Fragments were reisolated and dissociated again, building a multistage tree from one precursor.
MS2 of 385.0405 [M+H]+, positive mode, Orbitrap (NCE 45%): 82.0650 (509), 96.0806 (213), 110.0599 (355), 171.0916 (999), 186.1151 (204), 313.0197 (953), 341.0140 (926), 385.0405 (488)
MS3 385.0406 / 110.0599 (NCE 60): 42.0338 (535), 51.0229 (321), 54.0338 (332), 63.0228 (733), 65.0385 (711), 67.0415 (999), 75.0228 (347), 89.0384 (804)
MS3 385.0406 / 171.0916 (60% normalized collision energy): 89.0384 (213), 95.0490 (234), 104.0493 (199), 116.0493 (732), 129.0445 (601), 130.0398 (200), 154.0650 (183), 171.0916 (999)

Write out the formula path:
C15H18IN2O2+, minus C9H10INO gives C6H8NO+
C15H18IN2O2+, minus C4H7IO2 gives C11H11N2+
From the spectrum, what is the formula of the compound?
C15H17IN2O2
Inferred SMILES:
O=C1C(N2CCOCC2)=CCCN1c1ccc(I)cc1
Molecule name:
1-(4-Iodophenyl)-3-morpholino-5,6-dihydropyridin-2(1H)-one
